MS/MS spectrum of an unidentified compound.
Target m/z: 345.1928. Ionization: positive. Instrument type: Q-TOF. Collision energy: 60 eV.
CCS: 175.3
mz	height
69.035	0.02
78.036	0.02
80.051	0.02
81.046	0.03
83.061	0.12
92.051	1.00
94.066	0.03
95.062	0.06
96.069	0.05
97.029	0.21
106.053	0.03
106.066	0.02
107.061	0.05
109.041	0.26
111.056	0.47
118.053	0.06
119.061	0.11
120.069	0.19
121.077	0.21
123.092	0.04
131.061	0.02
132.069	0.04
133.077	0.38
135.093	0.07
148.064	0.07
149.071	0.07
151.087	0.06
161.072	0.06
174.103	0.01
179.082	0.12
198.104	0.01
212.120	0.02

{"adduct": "[M+H]+", "formula": "C18H24N4O3", "groups": "amide; methoxy; pyridine; imidazole", "name": "(2R,3R)-N-(2-methoxyethyl)-2-(1-methyl-1H-imidazol-2-yl)-N-[(pyridin-3-yl)methyl]oxolane-3-carboxamide", "smiles": "COCCN(Cc1cccnc1)C(=O)C1CCOC1c1nccn1C"}
